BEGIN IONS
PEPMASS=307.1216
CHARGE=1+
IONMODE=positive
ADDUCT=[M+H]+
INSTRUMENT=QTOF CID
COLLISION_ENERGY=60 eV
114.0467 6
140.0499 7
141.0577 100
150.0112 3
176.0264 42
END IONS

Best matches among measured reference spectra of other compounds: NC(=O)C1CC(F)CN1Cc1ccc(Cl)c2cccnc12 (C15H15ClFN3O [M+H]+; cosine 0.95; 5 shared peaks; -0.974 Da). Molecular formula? C16H19ClN2O2. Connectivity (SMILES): Clc1ccc(CN2CC(OC)CC2CO)c2ncccc12.
